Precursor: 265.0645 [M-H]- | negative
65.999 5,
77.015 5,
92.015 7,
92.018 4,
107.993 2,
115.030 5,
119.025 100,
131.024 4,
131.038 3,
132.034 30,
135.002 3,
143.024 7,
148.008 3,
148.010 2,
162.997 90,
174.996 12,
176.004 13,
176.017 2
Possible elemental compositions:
C15H10F4 (-0.3 ppm), C10H16FO5P (-0.6 ppm), C12H14N2O3S (-2.8 ppm), C10H13F3N2OS (+6.4 ppm), C10H19O4PS (-9.0 ppm); 33 CHNOPSFCl formulas within 10 ppm
Q: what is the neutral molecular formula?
C12H14N2O3S
Calculated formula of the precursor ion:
C12H13N2O3S-
Structure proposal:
CCOc1ccc2[nH]c(SCC(=O)OC)nc2c1
Instrument:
Bruker timsTOF Pro 2
Which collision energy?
60 eV
Collision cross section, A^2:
164.6
